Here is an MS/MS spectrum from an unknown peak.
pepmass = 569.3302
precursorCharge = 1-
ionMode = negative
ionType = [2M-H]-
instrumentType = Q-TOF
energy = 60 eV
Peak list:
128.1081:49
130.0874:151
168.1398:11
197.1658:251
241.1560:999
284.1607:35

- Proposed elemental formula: C13H23N3O4
- Name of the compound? (2S,3S)-2-[(1-carbamoylpiperidin-3-yl)formamido]-3-methylpentanoic acid
- Please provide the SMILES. CCC(C)C(NC(=O)C1CCCN(C(N)=O)C1)C(=O)O
